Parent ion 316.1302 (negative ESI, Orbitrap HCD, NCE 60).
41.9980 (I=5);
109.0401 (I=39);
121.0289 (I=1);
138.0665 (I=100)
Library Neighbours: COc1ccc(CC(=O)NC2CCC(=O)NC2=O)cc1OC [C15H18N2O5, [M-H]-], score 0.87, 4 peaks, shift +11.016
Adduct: [M-H]-
Neutral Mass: 317.1376
Formula: C16H19N3O4
Smiles: COc1ccc(CC(=O)NCc2nc(=O)cc(C)[nH]2)cc1OC
